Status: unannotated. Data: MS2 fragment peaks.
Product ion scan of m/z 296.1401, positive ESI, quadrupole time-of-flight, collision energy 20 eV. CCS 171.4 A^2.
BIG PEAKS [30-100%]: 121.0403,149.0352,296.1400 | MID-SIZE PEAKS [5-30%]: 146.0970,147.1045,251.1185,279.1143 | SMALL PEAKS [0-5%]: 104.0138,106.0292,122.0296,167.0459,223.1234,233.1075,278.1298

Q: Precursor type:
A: [M+H]+
Q: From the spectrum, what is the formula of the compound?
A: C17H17N3O2
Q: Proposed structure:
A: CCc1cccc2c1N(C(=O)c1cccc(C(N)=O)n1)CC2
